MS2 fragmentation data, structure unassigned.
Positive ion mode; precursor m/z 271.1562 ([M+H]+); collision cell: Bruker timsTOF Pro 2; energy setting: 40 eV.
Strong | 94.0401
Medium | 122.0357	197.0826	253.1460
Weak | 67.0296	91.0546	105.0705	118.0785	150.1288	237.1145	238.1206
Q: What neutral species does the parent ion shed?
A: H2O (water) to 253.1460
Q: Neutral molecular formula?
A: C15H18N4O
Q: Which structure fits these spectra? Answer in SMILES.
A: CC(C)(C)c1ccc(NC(=O)c2nccnc2N)cc1
Q: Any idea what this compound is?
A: 3-amino-N-(4-tert-butylphenyl)pyrazine-2-carboxamide
